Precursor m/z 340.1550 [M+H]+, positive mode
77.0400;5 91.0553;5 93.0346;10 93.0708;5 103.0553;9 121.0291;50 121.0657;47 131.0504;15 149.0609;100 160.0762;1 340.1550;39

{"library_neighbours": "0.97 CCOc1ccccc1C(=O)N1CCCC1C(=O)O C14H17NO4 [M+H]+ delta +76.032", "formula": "C20H21NO4", "fragments": "149.0609 C9H9O2+; 131.0504 C9H7O+; 121.0657 C8H9O+; 121.0291 C7H5O2+; 93.0346 C6H5O+", "diagnostic_ions": "91.0553 = benzyl/tropylium, 77.0400 = phenyl", "smiles": "CCOc1ccccc1C(=O)N1CCCc2c(C(=O)OC)cccc21", "name": "methyl 1-(2-ethoxybenzoyl)-1,2,3,4-tetrahydroquinoline-5-carboxylate", "instrument": "Bruker timsTOF Pro 2", "collision_energy": "stepped 20/40/60 eV", "ccs": "179.3"}
